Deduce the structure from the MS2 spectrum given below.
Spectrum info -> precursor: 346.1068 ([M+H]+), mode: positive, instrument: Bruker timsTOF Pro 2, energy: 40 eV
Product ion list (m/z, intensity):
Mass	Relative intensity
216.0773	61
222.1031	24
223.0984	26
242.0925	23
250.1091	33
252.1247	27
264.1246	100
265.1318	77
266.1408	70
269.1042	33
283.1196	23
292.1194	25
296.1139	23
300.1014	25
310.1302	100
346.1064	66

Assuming [M+H]+, subtracting the adduct gives 346.1068 - 1.0073 = 345.0995 Da for the neutral.
78 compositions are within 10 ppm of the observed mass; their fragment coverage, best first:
C16H16ClN5O2 +0.8 ppm, 96%
C13H25ClFNO2S2 -1.2 ppm, 87%
C12H21ClFNO7 +1.3 ppm, 87%
C15H16N5O3P +1.3 ppm, 81%
C11H21FNO8P +1.9 ppm, 81%
The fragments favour C16H16ClN5O2 (+0.8 ppm; RDBE 11).
Assigned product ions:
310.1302 C16H16N5O2+, loss of hydrogen chloride (ClH)
266.1408 C15H16N5+, loss of CHClO2
265.1318 C15H15N5+, loss of CH2ClO2
264.1246 C15H14N5+, loss of CH3ClO2
216.0773 C11H10N3O2+, loss of C5H7ClN2
Which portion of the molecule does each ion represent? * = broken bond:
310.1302 *c1c(C)nn(C)c1C=Cc1cc(C(=O)O)c2c(C)nn(C)c2n1
266.1408 *c1c(C)nn(C)c1C=Cc1cc(*)c2c(C)nn(C)c2n1
265.1318 *c1c(C)nn(C)c1C=Cc1cc(*)c2c(C)nn(C)c2n1
264.1246 *c1c(C)nn(C)c1C=Cc1cc(*)c2c(C)nn(C)c2n1
On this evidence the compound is 6-[2-(4-chloro-1,3-dimethyl-1H-pyrazol-5-yl)ethenyl]-1,3-dimethyl-1H-pyrazolo[3,4-b]pyridine-4-carboxylic acid (C16H16ClN5O2), SMILES Cc1nn(C)c(C=Cc2cc(C(=O)O)c3c(C)nn(C)c3n2)c1Cl.
